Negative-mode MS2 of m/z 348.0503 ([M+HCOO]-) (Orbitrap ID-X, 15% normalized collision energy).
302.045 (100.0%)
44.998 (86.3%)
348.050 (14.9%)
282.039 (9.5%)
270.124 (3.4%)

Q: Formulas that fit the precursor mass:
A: C10H13N3O6S (-1.3 ppm), C12H18NO2PS2 (+1.5 ppm), C10H11ClFN5O3 (-4.4 ppm); 32 CHNOPSFCl formulas within 5 ppm
Q: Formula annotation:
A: C10H11ClFN5O3
Q: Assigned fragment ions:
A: 302.045 C10H10ClFN5O3-; 282.039 C10H9ClN5O3-
Q: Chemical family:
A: Purine 2-deoxyribonucleosides
Q: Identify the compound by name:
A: Clofarabine
Q: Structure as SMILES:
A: Nc1nc(Cl)nc2c1ncn2C1OC(CO)C(O)C1F
